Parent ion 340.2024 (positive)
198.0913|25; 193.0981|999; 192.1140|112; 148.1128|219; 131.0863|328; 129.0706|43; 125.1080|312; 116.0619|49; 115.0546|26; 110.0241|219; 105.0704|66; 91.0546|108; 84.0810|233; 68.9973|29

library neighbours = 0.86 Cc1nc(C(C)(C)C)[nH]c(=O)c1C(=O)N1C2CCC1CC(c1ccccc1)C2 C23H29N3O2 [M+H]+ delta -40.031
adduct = [M+H]+
neutral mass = 339.1947
candidate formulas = C12H27ClFN7O (+0.5 ppm), C20H25N3O2 (+1.3 ppm), C13H22FN9O (+5.9 ppm), C16H21N9 (+9.2 ppm); 29 CHNOPSFCl formulas within 10 ppm
formula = C20H25N3O2
precursor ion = C20H26N3O2+
fragments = 193.0981 C10H13N2O2+, 131.0863 C10H11+, 125.1080 C7H13N2+
diagnostic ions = 91.0546 = benzyl/tropylium
groups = amide, benzene ring, pyrimidine
smiles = Cc1ccccc1C1CC1NC(=O)c1c(C)nc(C(C)(C)C)[nH]c1=O
instrument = Bruker timsTOF Pro 2
collision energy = 40 eV
ccs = 188.9
